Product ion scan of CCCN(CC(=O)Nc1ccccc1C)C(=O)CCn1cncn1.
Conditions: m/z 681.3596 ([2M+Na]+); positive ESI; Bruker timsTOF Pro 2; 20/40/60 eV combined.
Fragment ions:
126.090 4
154.087 20 C8H12NO2+
181.135 9
182.142 17
352.176 100 C17H23N5NaO2+
